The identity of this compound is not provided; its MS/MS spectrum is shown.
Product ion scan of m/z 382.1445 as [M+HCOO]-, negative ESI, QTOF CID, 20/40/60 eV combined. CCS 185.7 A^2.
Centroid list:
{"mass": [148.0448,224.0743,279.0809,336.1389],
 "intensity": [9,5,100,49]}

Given [M+HCOO]-, one obtains M = 382.1445 - 44.9982 = 337.1463 Da.
Of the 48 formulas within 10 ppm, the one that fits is C16H23N3O3S (+0.8 ppm, RDBE 7).
How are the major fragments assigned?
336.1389 C16H22N3O3S-, loss of formic acid from the adduct (CH2O2)
279.0809 C13H15N2O3S-, loss of C4H9NO2
224.0743 C11H14NO2S-, loss of C6H10N2O3
148.0448 C5H10NO2S-, loss of C12H14N2O3
Substructure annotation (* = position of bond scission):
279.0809 *C(=O)NCc1cccc(S(=O)(=O)N2CCCCC2)c1
224.0743 *c1cccc(S(=O)(=O)N2CCCCC2)c1
148.0448 *S(=O)(=O)N1CCCCC1
Note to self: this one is C=CCNC(=O)NCc1cccc(S(=O)(=O)N2CCCCC2)c1, C16H23N3O3S.
